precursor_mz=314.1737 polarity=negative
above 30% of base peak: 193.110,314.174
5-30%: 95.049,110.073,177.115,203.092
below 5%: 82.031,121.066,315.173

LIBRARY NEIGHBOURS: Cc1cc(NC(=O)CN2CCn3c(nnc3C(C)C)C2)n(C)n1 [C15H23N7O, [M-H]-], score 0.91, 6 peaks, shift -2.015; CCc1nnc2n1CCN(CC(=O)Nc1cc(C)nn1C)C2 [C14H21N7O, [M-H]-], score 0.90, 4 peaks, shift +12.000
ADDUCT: [M-H]-
CANDIDATE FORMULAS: C17H24F3NO (-0.1 ppm), C15H21N7O (+0.7 ppm), C12H22FN7O2 (-2.9 ppm), C14H25F4NO2 (-3.7 ppm), C9H23F2N7O3 (-6.6 ppm); 20 CHNOPSFCl formulas within 10 ppm
FORMULA: C15H21N7O
SMILES: Cc1cc(NC(=O)CN2CCn3c(nnc3C3CC3)C2)n(C)n1
INSTRUMENT: Bruker timsTOF Pro 2
COLLISION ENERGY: 20/40/60 eV combined
CCS: 194.1
